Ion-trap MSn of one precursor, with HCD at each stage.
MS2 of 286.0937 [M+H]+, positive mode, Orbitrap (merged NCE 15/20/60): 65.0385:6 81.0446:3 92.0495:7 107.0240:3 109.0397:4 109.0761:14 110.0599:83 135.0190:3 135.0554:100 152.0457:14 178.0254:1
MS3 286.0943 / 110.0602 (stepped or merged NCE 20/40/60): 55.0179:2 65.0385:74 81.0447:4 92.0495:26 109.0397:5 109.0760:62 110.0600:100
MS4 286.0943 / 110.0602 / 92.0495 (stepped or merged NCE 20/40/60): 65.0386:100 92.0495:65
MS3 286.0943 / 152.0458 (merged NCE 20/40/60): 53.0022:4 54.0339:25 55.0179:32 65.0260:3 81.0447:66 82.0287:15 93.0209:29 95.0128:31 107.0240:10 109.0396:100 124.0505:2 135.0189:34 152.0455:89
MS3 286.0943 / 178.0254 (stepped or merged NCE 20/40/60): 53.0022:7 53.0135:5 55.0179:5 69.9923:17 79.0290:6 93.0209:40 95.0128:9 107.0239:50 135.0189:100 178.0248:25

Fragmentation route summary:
C13H12N5O3+, minus C7H6N2O gives C6H6N3O2+
C13H12N5O3+, minus C6H8N2 gives C7H4N3O3+
Deduce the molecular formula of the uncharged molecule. C13H11N5O3
Give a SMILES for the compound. O=C(NCc1ccccn1)Nc1nnc(-c2ccco2)o1
